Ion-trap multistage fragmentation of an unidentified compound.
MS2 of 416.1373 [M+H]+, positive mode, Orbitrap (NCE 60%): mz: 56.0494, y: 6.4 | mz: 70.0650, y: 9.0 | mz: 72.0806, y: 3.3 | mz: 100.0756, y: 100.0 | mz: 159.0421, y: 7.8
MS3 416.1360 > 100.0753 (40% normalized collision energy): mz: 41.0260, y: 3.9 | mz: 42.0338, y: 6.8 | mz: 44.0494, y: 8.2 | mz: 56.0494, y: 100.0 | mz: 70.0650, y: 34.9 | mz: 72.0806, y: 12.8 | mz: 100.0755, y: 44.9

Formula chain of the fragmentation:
C21H23ClN3O4+ -(C16H13ClN2O3)-> C5H10NO+
{"formula": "C21H22ClN3O4", "smiles": "O(c1ccccc1Cl)C(C)C(=O)Nc1ccc2onc(CN3CCOCC3)c2c1"}
